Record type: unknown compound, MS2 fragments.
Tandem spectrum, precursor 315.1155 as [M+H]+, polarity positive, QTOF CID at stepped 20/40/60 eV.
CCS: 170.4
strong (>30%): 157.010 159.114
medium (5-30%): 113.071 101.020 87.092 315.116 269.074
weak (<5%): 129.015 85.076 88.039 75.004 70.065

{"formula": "C14H16F2N2O4", "smiles": "CCOC(=O)N1CCN(C(=O)c2c(O)cc(F)cc2F)CC1"}
